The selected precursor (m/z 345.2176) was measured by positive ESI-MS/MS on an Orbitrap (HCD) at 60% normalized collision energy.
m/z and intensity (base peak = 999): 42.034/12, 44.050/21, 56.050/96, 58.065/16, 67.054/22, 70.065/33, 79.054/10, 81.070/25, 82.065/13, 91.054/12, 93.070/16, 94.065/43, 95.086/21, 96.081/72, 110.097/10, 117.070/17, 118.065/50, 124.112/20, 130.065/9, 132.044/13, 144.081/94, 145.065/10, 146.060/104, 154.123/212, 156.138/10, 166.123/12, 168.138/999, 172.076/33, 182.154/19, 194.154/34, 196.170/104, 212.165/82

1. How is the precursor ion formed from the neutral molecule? [M+H]+
2. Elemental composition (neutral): C20H28N2O3
3. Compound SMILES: OC(COc1ccc2cc[nH]c2c1)CN1CCC2(CCOCC2)CC1
